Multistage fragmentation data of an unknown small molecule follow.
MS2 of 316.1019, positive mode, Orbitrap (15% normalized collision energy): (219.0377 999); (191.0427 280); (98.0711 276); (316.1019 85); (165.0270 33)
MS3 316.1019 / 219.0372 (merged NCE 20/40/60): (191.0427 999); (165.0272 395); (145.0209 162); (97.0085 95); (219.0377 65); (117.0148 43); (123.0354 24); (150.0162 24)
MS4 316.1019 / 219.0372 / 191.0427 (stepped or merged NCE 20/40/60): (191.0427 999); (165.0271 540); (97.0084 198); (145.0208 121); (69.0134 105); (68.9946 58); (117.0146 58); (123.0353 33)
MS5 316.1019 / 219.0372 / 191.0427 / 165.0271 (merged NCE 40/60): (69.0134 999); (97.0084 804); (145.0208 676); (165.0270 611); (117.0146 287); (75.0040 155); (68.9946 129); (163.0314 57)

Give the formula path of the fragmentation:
C12H13F3N5O2+, minus C4H7N3 gives C8H6F3N2O2+, minus CO gives C7H6F3N2O+, minus C2H2 gives C5H4F3N2O+
Name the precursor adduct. [M+H]+. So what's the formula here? C12H12F3N5O2. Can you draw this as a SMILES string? CC(C(=O)Nc1cnn(C)c1)n1nc(C(F)(F)F)ccc1=O.
